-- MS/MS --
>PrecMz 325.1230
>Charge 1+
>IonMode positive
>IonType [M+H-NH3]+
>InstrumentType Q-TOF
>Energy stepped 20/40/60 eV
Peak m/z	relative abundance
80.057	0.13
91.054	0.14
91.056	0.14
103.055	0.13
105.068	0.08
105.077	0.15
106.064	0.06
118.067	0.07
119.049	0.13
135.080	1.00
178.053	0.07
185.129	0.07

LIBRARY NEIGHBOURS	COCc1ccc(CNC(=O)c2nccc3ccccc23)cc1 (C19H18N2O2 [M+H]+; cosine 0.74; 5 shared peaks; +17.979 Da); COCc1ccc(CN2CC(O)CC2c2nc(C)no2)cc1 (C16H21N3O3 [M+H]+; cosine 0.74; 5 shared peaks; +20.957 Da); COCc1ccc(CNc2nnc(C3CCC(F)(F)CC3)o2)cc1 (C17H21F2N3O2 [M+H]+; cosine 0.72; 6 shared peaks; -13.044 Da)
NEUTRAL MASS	341.1409
FORMULA	C15H23N3O4S
PRECURSOR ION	C15H21N2O4S+
FRAGMENTS	178.053 C6H12NO3S+, 135.080 C9H11O+, 119.049 C8H7O+, 118.067 C8H8N+, 106.064 C7H8N+, 105.068 C8H9+, 103.055 C8H7+, 91.054 C7H7+
DIAGNOSTIC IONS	91.054 = benzyl/tropylium
SMILES	COCc1ccc(CNC(=O)C2CCN(S(N)(=O)=O)CC2)cc1
